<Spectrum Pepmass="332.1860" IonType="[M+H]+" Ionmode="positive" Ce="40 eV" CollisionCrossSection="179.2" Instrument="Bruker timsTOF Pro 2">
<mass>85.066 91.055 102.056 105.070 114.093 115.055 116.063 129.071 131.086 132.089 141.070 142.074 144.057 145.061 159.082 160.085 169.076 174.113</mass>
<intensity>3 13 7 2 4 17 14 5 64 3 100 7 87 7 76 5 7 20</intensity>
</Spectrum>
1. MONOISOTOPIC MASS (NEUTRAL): 331.1784
2. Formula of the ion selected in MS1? C19H26NO4+
3. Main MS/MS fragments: 174.113 C8H16NO3+; 159.082 C11H11O+; 144.057 C10H8O+; 141.070 C11H9+; 131.086 C10H11+; 116.063 C9H8+; 115.055 C9H7+; 91.055 C7H7+
4. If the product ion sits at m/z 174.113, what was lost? C11H10O
5. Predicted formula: C19H25NO4
6. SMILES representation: Cc1ccccc1C1CC1C(=O)N(CCC(=O)O)C1CCOCC1
7. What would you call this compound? 3-{1-[2-(2-methylphenyl)cyclopropyl]-N-(oxan-4-yl)formamido}propanoic acid
